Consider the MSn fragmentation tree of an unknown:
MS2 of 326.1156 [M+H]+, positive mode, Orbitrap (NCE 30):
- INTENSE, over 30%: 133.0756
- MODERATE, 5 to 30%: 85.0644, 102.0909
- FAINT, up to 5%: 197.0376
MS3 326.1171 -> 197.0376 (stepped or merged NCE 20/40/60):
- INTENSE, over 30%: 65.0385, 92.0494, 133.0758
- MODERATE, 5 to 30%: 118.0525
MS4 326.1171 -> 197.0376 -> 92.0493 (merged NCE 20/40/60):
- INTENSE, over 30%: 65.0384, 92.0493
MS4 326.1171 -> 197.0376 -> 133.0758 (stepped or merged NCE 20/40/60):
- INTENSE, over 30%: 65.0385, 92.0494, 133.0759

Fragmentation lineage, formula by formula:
C14H20N3O4S+ -(C6H11NO2)-> C8H9N2O2S+ -(C2H3NO2S)-> C6H6N+
C14H20N3O4S+ -(C6H11NO2)-> C8H9N2O2S+ -(O2S)-> C8H9N2+
{"formula": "C14H19N3O4S", "smiles": "N1(CC(=O)NCC2CCCO2)c2ccccc2N(C)S1(=O)=O"}
